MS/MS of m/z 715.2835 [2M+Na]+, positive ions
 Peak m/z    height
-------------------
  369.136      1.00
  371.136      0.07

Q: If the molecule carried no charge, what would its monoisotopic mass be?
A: 346.1463
Q: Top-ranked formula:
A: C17H22N4O2S
Q: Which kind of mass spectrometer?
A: Bruker timsTOF Pro 2
Q: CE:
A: 40 eV
Q: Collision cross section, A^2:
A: 253.1
